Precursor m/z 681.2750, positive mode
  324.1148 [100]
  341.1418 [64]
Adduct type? [2M+H]+. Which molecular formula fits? C18H17FN4O2. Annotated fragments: 324.1148 C18H15FN3O2+. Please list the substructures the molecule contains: amide, aniline nitrogen, nitrile, benzene ring, aryl fluoride. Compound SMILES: CN(CC(N)=O)C(=O)c1cccc(NCc2ccc(F)c(C#N)c2)c1. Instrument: Bruker timsTOF Pro 2. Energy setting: 20 eV. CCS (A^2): 242.9.
